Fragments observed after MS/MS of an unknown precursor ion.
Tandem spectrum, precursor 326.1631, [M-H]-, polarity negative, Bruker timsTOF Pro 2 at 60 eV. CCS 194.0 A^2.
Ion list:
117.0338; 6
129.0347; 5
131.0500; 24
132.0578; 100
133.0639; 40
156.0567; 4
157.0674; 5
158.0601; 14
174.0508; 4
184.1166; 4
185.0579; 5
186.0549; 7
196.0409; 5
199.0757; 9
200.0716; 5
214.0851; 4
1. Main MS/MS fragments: 184.1166 C13H14N-, 157.0674 C11H9O-
2. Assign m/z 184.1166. C13H14N-
3. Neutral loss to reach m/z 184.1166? C4H6N4O2
4. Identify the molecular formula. C17H21N5O2
5. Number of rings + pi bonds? 10
6. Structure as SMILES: COc1ccc(C(=O)N2CCCC(c3nnn[nH]3)C2)cc1C1CC1
